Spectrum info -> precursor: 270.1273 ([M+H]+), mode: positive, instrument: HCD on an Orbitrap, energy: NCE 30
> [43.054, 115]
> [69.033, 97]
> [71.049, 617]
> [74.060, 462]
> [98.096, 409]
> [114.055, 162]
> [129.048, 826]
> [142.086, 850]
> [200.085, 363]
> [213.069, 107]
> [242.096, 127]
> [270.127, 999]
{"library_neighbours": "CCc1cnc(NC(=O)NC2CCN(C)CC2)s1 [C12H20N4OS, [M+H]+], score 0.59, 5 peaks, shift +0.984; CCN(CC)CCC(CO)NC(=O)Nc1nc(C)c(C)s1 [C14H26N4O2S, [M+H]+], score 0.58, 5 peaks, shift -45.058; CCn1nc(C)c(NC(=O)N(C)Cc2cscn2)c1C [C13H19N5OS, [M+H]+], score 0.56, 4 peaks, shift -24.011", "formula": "C12H19N3O2S", "smiles": "CCN(C(=O)c1nnc(C(C)C)s1)C1CCOC1"}
